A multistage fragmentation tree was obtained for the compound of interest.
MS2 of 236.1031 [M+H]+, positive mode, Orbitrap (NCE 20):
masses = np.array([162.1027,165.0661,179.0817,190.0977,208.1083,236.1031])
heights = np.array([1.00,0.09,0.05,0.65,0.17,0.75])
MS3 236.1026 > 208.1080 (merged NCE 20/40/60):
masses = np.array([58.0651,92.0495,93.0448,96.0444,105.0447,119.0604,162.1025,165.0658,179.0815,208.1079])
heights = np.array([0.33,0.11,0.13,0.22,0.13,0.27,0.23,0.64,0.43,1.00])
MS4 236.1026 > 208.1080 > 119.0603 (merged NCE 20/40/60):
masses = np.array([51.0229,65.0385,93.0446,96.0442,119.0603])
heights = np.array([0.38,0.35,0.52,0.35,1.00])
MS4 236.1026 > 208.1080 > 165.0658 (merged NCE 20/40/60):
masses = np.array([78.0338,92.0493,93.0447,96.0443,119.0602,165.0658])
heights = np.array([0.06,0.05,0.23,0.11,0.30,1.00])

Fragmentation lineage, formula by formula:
C11H14N3O3+ -(CO)-> C10H14N3O2+ -(C3H7NO2)-> C7H7N2+
C11H14N3O3+ -(CO)-> C10H14N3O2+ -(C2H5N)-> C8H9N2O2+
Empirical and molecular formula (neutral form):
C11H13N3O3
What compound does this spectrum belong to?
6-(4-methyl-3-oxopiperazin-1-yl)pyridine-2-carboxylic acid
Candidate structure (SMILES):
c1cc(C(=O)O)nc(N2CCN(C)C(=O)C2)c1
